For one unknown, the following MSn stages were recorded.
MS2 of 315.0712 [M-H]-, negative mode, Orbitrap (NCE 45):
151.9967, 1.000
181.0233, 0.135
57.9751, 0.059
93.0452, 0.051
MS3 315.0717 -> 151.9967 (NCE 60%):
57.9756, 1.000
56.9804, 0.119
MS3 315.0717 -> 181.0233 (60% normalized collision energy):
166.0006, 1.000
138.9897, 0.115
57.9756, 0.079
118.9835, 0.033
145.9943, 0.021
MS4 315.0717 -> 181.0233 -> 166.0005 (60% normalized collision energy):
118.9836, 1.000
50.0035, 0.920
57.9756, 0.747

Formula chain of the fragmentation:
C15H12FN4OS- -(C8H9N3O)-> C7H3FNS-
C15H12FN4OS- -(C7H6N2O)-> C8H6FN2S- -(CH3)-> C7H3FN2S-
- Elemental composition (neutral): C15H13FN4OS
- Best-matching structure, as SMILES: CN(CC(=O)Nc1cccnc1)c1nc2c(F)cccc2s1
